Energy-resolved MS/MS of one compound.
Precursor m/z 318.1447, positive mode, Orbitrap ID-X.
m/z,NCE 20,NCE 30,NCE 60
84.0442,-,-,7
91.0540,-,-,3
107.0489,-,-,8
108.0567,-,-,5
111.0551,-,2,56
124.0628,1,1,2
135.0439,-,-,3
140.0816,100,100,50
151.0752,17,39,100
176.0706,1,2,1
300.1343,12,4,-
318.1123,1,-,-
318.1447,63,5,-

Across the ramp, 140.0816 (C6H10N3O+) is the base peak at the low end and 151.0752 (C9H11O2+) at the high end.
{"adduct": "[M+H]+", "fragments": "300.1343 C16H18N3O3+; 151.0752 C9H11O2+; 140.0816 C6H10N3O+; 111.0551 C5H7N2O+", "formula": "C16H19N3O4", "smiles": "COc1ccc(CC(=O)NCc2nc(=O)cc(C)[nH]2)cc1OC"}
